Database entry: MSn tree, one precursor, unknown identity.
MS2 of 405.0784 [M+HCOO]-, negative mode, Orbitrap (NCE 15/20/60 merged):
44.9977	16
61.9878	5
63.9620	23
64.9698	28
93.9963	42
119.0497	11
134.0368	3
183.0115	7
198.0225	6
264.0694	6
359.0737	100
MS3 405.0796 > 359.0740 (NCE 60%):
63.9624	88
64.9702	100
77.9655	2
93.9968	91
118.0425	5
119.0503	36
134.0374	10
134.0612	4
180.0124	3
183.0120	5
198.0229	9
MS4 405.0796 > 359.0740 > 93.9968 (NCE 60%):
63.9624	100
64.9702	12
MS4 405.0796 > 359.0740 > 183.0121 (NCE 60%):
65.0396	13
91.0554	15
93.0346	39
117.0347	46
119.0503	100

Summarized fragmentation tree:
C15H21N2O7S2- -(CH2O2)-> C14H19N2O5S2- -(C13H15NO3S)-> CH4NO2S-
C15H21N2O7S2- -(CH2O2)-> C14H19N2O5S2- -(C6H12N2O2S)-> C8H7O3S-
Question: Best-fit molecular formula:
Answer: C14H20N2O5S2
Question: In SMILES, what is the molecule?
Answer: CNS(=O)(=O)C1CCN(S(=O)(=O)c2cccc3c2OCC3)CC1
